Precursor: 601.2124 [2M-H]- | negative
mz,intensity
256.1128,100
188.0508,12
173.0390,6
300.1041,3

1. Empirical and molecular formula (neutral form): C12H19N3O4S
2. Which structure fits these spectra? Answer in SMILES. Cc1nn(C)c(C)c1S(=O)(=O)N1CC(C)C(C(=O)O)C1
3. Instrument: Bruker timsTOF Pro 2
4. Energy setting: 60 eV
5. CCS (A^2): 226.1
